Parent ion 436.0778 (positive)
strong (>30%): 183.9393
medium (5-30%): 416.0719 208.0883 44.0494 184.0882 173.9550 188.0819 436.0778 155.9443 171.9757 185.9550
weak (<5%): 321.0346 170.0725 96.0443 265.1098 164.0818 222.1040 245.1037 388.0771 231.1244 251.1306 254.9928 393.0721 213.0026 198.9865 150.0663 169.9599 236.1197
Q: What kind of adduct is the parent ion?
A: [M+H]+
Q: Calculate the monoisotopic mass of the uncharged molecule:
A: 435.0706
Q: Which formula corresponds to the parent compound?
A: C18H19BrFN5O2
Q: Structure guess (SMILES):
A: CCc1nc(N2CC3CN(C(=O)c4cncc(Br)c4)CC3C2)[nH]c(=O)c1F
Q: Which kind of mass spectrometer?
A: Orbitrap ID-X
Q: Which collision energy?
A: 45% (normalized)
